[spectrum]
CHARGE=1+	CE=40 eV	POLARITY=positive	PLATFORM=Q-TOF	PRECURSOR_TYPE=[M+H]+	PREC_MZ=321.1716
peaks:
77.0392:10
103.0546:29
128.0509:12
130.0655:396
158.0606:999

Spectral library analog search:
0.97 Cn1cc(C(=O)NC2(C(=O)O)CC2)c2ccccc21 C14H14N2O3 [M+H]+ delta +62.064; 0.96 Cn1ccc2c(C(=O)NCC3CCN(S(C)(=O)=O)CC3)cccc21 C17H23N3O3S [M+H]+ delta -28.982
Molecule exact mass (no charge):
320.1637
Formula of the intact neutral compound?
C19H20N4O
Annotated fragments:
158.0606 C10H8NO+; 130.0655 C9H8N+
Which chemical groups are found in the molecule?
amide, benzene ring, pyridine, indole, pyrrolidine
Enter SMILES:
Cn1ccc2ccc(C(=O)Nc3cccnc3N3CCCC3)cc21
